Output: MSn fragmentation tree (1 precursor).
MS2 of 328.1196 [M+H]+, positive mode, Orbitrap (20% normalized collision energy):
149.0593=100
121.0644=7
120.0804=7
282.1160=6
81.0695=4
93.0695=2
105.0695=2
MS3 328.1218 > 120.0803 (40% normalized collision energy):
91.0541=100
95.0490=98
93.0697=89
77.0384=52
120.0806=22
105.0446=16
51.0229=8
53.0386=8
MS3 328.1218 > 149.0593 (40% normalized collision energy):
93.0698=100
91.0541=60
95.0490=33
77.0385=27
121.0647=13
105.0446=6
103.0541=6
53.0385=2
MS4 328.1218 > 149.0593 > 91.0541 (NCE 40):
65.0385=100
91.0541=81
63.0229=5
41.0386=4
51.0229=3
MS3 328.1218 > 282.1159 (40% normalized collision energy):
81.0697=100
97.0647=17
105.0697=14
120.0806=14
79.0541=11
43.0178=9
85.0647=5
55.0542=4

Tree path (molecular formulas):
C15H22NO5S+ -(C7H12O5S)-> C8H10N+
C15H22NO5S+ -(C6H13NO3S)-> C9H9O2+ -(C2H2O2)-> C7H7+
C15H22NO5S+ -(CH2O2)-> C14H20NO3S+
{"formula": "C15H21NO5S", "smiles": "c1ccc(C(NS(=O)(=O)CC2CCCCO2)C(=O)O)cc1C"}
